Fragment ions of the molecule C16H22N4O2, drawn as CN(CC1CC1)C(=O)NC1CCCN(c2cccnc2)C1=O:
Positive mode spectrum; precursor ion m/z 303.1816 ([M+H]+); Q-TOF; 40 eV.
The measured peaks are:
96.0454	37
107.0614	42
121.0407	28
147.0928	520
175.0883	93
190.0985	92
192.1143	37
218.0931	999
